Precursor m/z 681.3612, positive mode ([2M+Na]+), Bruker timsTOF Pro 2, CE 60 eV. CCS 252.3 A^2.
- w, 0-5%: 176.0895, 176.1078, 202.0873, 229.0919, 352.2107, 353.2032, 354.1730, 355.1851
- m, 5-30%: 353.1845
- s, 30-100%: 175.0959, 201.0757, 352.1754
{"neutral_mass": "329.1852", "formula": "C17H23N5O2", "fragments": "352.1754 C17H23N5NaO2+; 201.0757 C8H10N4NaO+; 175.0959 C7H12N4Na+", "groups": "methoxy, urea, benzene ring", "name": "1-[(4-methoxy-3-methylphenyl)methyl]-3-(2-{5H,6H,7H-pyrrolo[2,1-c][1,2,4]triazol-3-yl}ethyl)urea", "smiles": "COc1ccc(CNC(=O)NCCc2nnc3n2CCC3)cc1C"}
